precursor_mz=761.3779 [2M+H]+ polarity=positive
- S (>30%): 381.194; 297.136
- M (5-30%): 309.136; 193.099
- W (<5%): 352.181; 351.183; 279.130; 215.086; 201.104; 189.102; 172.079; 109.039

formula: C21H24N4O3
smiles: Cc1coc(-c2ccc(C)c(NC(=O)c3cnn(C4CCOCC4)c3C)c2)n1
instrument: Bruker timsTOF Pro 2
collision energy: 60 eV
ccs: 275.8
